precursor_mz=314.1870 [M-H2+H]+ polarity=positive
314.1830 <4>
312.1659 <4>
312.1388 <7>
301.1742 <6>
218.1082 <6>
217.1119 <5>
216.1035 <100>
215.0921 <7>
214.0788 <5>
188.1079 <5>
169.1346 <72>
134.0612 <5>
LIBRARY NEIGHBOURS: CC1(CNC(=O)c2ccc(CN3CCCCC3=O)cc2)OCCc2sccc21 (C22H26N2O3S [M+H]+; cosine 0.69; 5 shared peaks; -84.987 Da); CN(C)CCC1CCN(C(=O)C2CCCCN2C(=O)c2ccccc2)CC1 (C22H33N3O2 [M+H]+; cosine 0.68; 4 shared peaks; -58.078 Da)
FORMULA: C18H25N3O2
SMILES: CC1CN(C(=O)CCCN2C(=O)CCc3ccccc32)CCN1
INSTRUMENT: Bruker timsTOF Pro 2
COLLISION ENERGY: 20 eV
CCS: 171.2
